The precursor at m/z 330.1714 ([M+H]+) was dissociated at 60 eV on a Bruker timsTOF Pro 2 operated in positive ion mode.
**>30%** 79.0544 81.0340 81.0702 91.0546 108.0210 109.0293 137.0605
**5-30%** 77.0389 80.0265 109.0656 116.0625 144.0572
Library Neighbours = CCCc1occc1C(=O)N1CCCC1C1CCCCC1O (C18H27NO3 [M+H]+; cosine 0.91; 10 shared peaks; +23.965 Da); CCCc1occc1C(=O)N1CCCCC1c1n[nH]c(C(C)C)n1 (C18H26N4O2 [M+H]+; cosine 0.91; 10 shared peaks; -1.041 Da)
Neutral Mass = 329.1627
Candidate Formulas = C16H24FNO5 (+0.8 ppm), C10H28N5O3PS (-2.8 ppm), C17H20FN5O (-3.2 ppm), C19H23NO4 (+4.3 ppm), C9H21F2N7O4 (+5.5 ppm); 35 CHNOPSFCl formulas within 10 ppm
Formula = C19H23NO4
Precursor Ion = C19H24NO4+
Fragments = 137.0605 C8H9O2+; 109.0293 C6H5O2+; 91.0546 C7H7+
Diagnostic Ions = 91.0546 = benzyl/tropylium, 77.0389 = phenyl
Groups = amide, alcohol, methoxy, benzene ring, pyrrolidine, furan
Smiles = CCCc1occc1C(=O)N1CC(O)CC1c1cccc(OC)c1
